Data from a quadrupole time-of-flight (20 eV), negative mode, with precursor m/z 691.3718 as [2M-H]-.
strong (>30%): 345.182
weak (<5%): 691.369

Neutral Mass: 346.1893
Formula: C19H26N2O4
Precursor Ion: C38H51N4O8-
Fragments: 345.182 C19H25N2O4-
